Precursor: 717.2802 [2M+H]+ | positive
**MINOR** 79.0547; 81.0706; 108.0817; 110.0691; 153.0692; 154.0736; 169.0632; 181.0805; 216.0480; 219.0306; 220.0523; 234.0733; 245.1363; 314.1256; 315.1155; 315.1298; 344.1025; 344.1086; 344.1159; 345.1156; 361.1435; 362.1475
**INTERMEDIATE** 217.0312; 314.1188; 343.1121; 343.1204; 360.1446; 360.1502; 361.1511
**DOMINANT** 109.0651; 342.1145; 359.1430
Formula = C19H22N2O3S
Fragments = 109.0651 C7H9O+, 108.0817 C7H10N+
Smiles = NC(=O)C1CCCCC1NS(=O)(=O)c1ccc(-c2ccccc2)cc1
Instrument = Bruker timsTOF Pro 2
Collision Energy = 20/40/60 eV combined
Ccs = 278.9
